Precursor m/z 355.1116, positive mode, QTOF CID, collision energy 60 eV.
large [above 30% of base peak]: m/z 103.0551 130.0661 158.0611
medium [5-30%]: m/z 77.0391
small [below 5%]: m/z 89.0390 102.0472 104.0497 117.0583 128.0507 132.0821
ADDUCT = [M+H]+
NEUTRAL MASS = 354.1038
FORMULA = C19H18N2O3S
FRAGMENTS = 158.0611 C10H8NO+; 130.0661 C9H8N+; 128.0507 C9H6N+; 103.0551 C8H7+; 77.0391 C6H5+
GROUPS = amide; sulfone; benzene ring; indole
SMILES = Cc1[nH]c2ccccc2c1C(=O)N(C)C1CS(=O)(=O)c2ccccc21
